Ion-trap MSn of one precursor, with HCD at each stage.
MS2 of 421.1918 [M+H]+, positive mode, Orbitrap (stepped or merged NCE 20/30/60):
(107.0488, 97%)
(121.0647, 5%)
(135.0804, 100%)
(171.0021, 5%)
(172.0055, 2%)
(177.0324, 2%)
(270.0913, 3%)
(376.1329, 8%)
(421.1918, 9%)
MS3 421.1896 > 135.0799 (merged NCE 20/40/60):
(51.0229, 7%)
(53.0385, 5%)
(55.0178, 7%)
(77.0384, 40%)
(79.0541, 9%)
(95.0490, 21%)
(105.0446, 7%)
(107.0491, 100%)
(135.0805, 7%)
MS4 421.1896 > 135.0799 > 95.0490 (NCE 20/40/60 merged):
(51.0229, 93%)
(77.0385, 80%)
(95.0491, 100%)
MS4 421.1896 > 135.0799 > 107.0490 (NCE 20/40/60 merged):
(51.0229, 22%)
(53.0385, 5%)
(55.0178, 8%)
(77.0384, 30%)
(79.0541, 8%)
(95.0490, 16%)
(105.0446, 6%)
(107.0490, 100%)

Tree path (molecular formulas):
C20H29N4O4S+ -(C11H18N4O3S)-> C9H11O+ -(C3H4)-> C6H7O+
C20H29N4O4S+ -(C11H18N4O3S)-> C9H11O+ -(C2H4)-> C7H7O+
FORMULA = C20H28N4O4S
SMILES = c1cc(CNC(=O)C2CCN(S(=O)(=O)c3cn(CC)cn3)CC2)ccc1OCC
NAME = N-[(4-ETHOXYPHENYL)METHYL]-1-[(1-ETHYL-1H-IMIDAZOL-4-YL)SULFONYL]PIPERIDINE-4-CARBOXAMIDE
